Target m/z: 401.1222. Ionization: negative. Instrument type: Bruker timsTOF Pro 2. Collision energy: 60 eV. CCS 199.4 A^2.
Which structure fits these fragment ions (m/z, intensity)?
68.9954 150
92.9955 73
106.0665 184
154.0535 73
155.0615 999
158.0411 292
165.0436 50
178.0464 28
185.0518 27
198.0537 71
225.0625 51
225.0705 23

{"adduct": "[M-H]-", "formula": "C20H17F3N4O2", "smiles": "Cc1ccccc1-n1ncc(C(=O)Nc2ccc(CC(N)=O)cc2)c1C(F)(F)F"}
